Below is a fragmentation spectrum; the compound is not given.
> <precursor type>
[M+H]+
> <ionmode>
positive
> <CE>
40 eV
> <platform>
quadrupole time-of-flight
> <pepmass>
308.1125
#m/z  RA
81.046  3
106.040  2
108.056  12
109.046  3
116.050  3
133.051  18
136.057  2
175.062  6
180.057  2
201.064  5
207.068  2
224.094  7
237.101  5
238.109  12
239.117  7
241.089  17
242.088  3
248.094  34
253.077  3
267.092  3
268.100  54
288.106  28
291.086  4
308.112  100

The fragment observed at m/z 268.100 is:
C14H11FN5+
What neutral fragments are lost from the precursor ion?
FH (hydrogen fluoride) to 288.106
What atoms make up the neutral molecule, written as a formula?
C14H12F3N5
Q: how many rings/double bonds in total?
10
Substructure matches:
aniline nitrogen; benzene ring; imidazole; pyrimidine; trifluoromethyl
Any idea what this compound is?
9-methyl-N-[3-(2,2,2-trifluoroethyl)phenyl]-9H-purin-6-amine
2D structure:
Cn1cnc2c(Nc3cccc(CC(F)(F)F)c3)ncnc21
